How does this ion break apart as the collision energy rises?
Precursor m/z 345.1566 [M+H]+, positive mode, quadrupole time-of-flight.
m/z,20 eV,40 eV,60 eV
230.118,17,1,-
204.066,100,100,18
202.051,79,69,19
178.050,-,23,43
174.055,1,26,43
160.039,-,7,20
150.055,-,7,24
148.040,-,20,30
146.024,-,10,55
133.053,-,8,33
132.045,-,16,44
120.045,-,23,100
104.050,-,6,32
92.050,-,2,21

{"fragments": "133.053 C6H5N4+; 104.050 C7H6N+; 92.050 C6H6N+", "formula": "C17H20N4O4", "smiles": "CCC1CN(C(=O)c2cn(-c3ccc4c(c3)OCCO4)nn2)CCO1"}
